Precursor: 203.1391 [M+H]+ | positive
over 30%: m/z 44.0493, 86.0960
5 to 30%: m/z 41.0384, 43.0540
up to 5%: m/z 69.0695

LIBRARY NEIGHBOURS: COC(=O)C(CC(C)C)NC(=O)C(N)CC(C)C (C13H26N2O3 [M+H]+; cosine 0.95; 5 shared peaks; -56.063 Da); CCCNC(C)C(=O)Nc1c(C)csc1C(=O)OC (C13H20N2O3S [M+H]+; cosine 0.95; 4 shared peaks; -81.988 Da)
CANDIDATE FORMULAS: C9H18N2O3 (+0.4 ppm)
FORMULA: C9H18N2O3
FRAGMENTS: 86.0960 C5H12N+; 44.0493 C2H6N+; 43.0540 C3H7+
DIAGNOSTIC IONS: 86.0960 = leucine/isoleucine immonium
CLASS: Organic acids and derivatives > Carboxylic acids and derivatives
GROUPS: carboxylic acid, amide, primary amine
SMILES: CC(C)CC(N)C(=O)NC(C)C(=O)O
NAME: L-Leucyl-L-alanine
INSTRUMENT: Orbitrap ID-X
COLLISION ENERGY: NCE 60
